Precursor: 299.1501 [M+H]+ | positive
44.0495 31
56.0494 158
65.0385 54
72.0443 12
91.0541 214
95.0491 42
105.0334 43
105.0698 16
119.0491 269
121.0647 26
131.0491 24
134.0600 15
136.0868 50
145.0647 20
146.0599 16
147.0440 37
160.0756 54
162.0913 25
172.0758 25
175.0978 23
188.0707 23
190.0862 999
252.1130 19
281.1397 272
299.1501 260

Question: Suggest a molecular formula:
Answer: C16H18N4O2
Question: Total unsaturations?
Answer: 10
Question: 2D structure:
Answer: C1(=O)COc2ccccc2CN1CCNc1ncc(C)cn1
Question: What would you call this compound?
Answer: 4-{2-[(5-methylpyrimidin-2-yl)amino]ethyl}-2,3,4,5-tetrahydro-1,4-benzoxazepin-3-one
Question: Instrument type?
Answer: Orbitrap ID-X, MSn scans merged into one pseudo-MS2
Question: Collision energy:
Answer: merged NCE 20/30/40/60
